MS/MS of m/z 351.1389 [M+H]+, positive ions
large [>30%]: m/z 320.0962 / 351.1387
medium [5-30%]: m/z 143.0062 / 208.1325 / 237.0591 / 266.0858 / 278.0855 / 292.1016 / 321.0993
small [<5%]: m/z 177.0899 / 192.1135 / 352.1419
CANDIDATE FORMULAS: C16H27ClO4S (-0.7 ppm), C17H20ClFN4O (+1.9 ppm), C15H19FN6OS (-2.5 ppm), C19H20F2O4 (-3.8 ppm); 80 CHNOPSFCl formulas within 10 ppm
FORMULA: C17H20ClFN4O
PRECURSOR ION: C17H21ClFN4O+
SMILES: CN1C(=O)CCC(NCc2cc(Cl)ccc2F)C1c1ccnn1C
INSTRUMENT: Bruker timsTOF Pro 2
COLLISION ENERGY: 20 eV
CCS: 202.6
